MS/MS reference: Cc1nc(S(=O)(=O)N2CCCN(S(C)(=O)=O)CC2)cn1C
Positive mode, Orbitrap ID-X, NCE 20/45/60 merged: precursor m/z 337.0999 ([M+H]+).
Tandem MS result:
42.0338; 14.7 [C2H4N+] / 44.0494; 5.5 [C2H6N+] / 56.0493; 3.2 [C3H6N+] / 95.0602; 6.9 [C5H7N2+] / 97.0758; 4.5 [C5H9N2+] / 98.0837; 8.6 [C5H10N2+] / 99.0915; 7.8 [C5H11N2+] / 122.0269; 2.4 [C3H8NO2S+] / 163.0535; 4.7 [C5H11N2O2S+] / 177.0329; 35.3 / 177.0693; 7.4 [C6H13N2O2S+] / 337.1000; 100.0 [C11H21N4O4S2+]
